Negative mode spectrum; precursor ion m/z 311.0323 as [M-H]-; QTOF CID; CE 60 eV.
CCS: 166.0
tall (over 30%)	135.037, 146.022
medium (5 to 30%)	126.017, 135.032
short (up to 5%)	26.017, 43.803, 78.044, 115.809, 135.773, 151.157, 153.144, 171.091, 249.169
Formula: C10H11F3N2O4S
Smiles: CN(CCC(=O)O)S(=O)(=O)c1cccnc1C(F)(F)F
